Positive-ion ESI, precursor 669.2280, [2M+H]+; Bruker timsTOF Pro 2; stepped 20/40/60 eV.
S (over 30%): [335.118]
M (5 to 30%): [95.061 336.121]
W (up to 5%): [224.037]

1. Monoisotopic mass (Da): 334.1100
2. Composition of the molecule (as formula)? C15H18N4O3S
3. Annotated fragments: 95.061 C5H7N2+
4. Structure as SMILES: C=CCNS(=O)(=O)c1ccc(C(=O)NCc2nccn2C)cc1
5. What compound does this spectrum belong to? N-[(1-methyl-1H-imidazol-2-yl)methyl]-4-[(prop-2-en-1-yl)sulfamoyl]benzamide
